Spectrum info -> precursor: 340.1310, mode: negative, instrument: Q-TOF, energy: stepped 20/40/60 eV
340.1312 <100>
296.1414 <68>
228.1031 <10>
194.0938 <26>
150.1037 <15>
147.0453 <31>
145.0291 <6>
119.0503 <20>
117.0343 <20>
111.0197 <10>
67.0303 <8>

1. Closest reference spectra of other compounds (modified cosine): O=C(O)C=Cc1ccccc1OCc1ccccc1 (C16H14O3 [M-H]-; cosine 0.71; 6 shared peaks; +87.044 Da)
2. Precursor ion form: [M-H]-
3. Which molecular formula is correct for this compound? C18H19N3O4
4. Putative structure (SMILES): O=C(O)c1cnn(C2CCN(C(=O)C3COc4ccccc43)CC2)c1
